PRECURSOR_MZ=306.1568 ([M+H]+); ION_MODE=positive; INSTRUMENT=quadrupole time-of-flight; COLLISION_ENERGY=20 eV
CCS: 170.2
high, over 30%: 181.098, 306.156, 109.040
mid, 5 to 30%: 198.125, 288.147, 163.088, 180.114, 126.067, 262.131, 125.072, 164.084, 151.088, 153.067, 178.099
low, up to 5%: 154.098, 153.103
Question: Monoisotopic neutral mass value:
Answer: 305.1488
Question: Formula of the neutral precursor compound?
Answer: C14H19N5O3
Question: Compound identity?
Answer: N-[(3S,4S)-4-[(1-ethyl-1H-pyrazol-4-yl)oxy]oxolan-3-yl]-4-methyl-1H-pyrazole-3-carboxamide
Question: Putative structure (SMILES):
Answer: CCn1cc(OC2COCC2NC(=O)c2n[nH]cc2C)cn1
